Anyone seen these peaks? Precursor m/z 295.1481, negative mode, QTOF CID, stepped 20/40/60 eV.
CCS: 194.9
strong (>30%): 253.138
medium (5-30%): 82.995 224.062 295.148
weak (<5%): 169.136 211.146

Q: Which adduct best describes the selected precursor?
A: [M-H]-
Q: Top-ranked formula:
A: C15H24N2O2S
Q: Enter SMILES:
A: CCC(CC)C(NC(=O)CN(C)C(C)=O)c1cccs1
